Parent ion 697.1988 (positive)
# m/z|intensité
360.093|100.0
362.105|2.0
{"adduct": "[2M+Na]+", "neutral_mass": "337.1038", "formula": "C16H14F3N3O2", "instrument": "Bruker timsTOF Pro 2", "collision_energy": "40 eV", "ccs": "237.6"}
